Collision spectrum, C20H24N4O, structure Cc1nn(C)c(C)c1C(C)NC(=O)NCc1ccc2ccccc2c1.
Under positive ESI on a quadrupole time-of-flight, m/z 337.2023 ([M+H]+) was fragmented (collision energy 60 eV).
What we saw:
180.114 : 4 C9H14N3O+,
141.071 : 17 C11H9+,
137.108 : 100 C8H13N2+,
122.084 : 15 C7H10N2+,
121.077 : 9 C7H9N2+,
115.055 : 7,
111.092 : 46 C6H11N2+,
109.077 : 6 C6H9N2+,
96.081 : 5,
95.061 : 4 C5H7N2+,
94.066 : 6 C6H8N+,
81.058 : 12,
80.050 : 11 C5H6N+,
77.039 : 3 C6H5+,
70.066 : 4,
70.029 : 7 C3H4NO+
CCS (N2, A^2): 174.5
